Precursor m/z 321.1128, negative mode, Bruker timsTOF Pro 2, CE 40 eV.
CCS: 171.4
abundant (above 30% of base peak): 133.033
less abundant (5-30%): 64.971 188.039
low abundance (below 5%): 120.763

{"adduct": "[M+HCOO]-", "candidate_formulas": "C11H20N2O4S (+0.8 ppm), C11H17F5O2 (-1.0 ppm), C14H16F4O (+3.1 ppm); 28 CHNOPSFCl formulas within 10 ppm", "formula": "C11H20N2O4S", "smiles": "O=C(NCC1CCCCS1(=O)=O)N1CCOCC1", "name": "N-[(1,1-dioxo-1lambda6-thian-2-yl)methyl]morpholine-4-carboxamide"}
